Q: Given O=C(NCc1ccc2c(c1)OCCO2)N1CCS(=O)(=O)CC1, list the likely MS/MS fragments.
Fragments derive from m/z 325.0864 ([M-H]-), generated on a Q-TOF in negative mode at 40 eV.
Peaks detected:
m/z;I(rel);annotation
63.963;52.1;O2S-
78.984;3.9;CH3O2S-
91.020;3.3;C6H3O-
134.029;100.0;C4H8NO2S-
135.045;5.6;C8H7O2-
135.048;5.3;
136.039;5.0;C7H6NO2-
160.039;2.2;C9H6NO2-
162.020;6.2;C8H4NO3-
162.056;16.3;C9H8NO2-
183.010;3.2;
190.050;3.2;C10H8NO3-
207.080;3.9;
